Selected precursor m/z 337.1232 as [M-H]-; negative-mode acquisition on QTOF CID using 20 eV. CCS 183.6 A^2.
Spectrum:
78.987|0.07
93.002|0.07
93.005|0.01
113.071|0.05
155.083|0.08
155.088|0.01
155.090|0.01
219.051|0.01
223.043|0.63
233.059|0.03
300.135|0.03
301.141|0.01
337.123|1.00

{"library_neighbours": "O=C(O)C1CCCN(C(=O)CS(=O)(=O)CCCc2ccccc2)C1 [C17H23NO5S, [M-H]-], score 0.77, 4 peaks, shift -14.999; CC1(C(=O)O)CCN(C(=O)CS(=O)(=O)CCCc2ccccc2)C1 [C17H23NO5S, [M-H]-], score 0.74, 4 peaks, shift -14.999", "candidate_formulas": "C14H16F2N6O2 (+0.6 ppm), C16H22N2O4S (+1.3 ppm), C11H20ClF5N4 (+2.4 ppm), C21H19FO3 (-4.0 ppm); 65 CHNOPSFCl formulas within 10 ppm", "formula": "C16H22N2O4S", "fragments": "223.043 C11H11O3S-; 155.083 C7H11N2O2-; 113.071 C5H9N2O-; 93.002 C2H5O2S-; 78.987 CH3O2S-", "smiles": "NC(=O)C1CCN(C(=O)CS(=O)(=O)CCCc2ccccc2)C1"}
